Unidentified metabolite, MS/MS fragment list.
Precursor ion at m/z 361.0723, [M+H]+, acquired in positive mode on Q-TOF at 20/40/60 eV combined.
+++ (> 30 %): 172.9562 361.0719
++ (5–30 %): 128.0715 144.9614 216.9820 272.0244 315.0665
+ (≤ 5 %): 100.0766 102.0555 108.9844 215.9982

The [M+H]+ assignment implies a neutral mass of 361.0723 - 1.0073 = 360.0650 Da.
144 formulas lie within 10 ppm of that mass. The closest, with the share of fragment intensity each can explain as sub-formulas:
C10H15ClF2N4O6 +0.6 ppm, 85%
C9H15F2N4O7P +1.1 ppm, 88%
C7H17F4N4O4PS +1.7 ppm, 85%
C15H18Cl2N2O4 +1.8 ppm, 100%
C14H18ClN2O5P +2.3 ppm, 100%
Coverage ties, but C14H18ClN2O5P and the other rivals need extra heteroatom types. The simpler C15H18Cl2N2O4 is right (+1.8 ppm; RDBE 7).
With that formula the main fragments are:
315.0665 C14H17Cl2N2O2+, loss of formic acid (or H2O + CO) (CH2O2)
272.0244 C12H12Cl2NO2+, loss of C3H7NO2
172.9562 C7H3Cl2O+, loss of C8H16N2O3
144.9614 C6H3Cl2+, loss of C9H16N2O4
128.0715 C6H10NO2+, loss of C9H9Cl2NO2
Assigned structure CN(CC(=O)O)CC1CN(C(=O)c2cc(Cl)ccc2Cl)CCO1; molecular formula C15H18Cl2N2O4.
